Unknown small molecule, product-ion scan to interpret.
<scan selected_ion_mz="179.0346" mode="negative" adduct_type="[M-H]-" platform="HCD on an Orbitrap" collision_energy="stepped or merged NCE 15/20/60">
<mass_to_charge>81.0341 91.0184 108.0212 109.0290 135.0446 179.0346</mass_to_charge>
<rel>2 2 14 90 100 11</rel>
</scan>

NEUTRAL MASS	180.0423
FORMULA	C9H8O4
RDBE	6
GROUPS	carboxylic acid, benzene ring
SMILES	O1c2ccccc2OCC1C(=O)O
